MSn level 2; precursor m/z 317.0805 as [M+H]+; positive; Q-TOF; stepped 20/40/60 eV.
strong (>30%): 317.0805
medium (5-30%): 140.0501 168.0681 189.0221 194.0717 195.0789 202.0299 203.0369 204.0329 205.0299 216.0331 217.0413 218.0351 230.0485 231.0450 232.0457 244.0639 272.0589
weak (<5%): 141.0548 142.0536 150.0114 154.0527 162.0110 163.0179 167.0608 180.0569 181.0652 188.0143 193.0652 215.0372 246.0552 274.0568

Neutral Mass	316.0727
Precursor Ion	C15H14ClN4O2+
Fragments	272.0589 C14H11ClN3O+; 230.0485 C12H9ClN3+; 218.0351 C13H4N3O+; 216.0331 C11H7ClN3+; 204.0329 C10H7ClN3+; 203.0369 C11H8ClN2+; 194.0717 C12H8N3+; 168.0681 C11H8N2+
Neutral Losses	CH3NO (formamide (or NH3 + CO)) to 272.0589
Formula	C15H13ClN4O2
Rdbe	11
Groups	amide; aniline nitrogen; nitrile; benzene ring; pyridine; morpholine; aryl chloride
Smiles	N#Cc1cnc2ccc(Cl)cc2c1N1CCOC(C(N)=O)C1
